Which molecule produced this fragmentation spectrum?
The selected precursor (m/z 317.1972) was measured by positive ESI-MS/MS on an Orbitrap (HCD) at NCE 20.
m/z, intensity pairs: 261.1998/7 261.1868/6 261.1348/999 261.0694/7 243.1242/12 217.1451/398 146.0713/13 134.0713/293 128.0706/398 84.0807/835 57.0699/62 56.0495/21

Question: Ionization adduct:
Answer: [M+H]+
Question: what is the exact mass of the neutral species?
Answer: 316.1899
Question: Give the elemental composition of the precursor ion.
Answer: C17H25N4O2+
Question: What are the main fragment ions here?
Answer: 261.1348 C13H17N4O2+, 128.0706 C6H10NO2+, 84.0807 C5H10N+
Question: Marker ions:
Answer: 84.0807 = tetrahydropyridinium (piperidine type); 57.0699 = butyl cation
Question: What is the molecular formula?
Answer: C17H24N4O2
Question: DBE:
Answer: 8
Question: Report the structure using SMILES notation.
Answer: CN(c1cc(C#N)ccn1)C1CCN(C(=O)OC(C)(C)C)CC1
